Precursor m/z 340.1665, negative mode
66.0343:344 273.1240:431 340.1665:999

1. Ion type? [M-H]-
2. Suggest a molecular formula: C19H23N3O3
3. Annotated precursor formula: C19H22N3O3-
4. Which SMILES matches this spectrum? CNC(=O)c1cccc(NC(=O)CC2(n3cccc3)CCOCC2)c1
5. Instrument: Orbitrap ID-X
6. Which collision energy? NCE 20
